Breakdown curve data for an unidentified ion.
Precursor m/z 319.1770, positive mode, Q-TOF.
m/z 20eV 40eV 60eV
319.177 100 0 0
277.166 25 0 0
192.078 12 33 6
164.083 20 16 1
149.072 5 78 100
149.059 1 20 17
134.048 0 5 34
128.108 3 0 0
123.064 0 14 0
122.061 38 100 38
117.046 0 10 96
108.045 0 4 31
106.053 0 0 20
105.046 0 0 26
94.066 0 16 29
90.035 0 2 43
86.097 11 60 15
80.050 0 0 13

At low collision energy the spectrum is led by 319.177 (C16H23N4O3+); at high energy, 149.072 (C8H9N2O+) takes over.
adduct: [M+H]+
formula: C16H22N4O3
smiles: COc1ccc(Cc2noc(C(CC(C)C)NC(C)=O)n2)cn1
name: N-[(1S)-1-{3-[(6-methoxypyridin-3-yl)methyl]-1,2,4-oxadiazol-5-yl}-3-methylbutyl]acetamide
